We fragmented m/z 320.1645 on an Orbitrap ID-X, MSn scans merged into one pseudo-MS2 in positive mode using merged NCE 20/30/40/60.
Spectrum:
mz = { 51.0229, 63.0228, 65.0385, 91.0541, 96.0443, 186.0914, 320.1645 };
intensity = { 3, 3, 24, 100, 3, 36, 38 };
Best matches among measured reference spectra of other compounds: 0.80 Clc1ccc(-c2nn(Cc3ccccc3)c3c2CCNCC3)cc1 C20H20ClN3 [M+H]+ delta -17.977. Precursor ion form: [M+H]+. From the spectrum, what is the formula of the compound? C21H21NO2. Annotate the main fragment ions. 186.0914 C12H12NO+, 91.0541 C7H7+, 65.0385 C5H5+. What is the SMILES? COc1cccc(C2CC3C(=O)C=CC2N3Cc2ccccc2)c1. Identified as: 8-benzyl-6-(3-methoxyphenyl)-8-azabicyclo[3.2.1]oct-3-en-2-one.
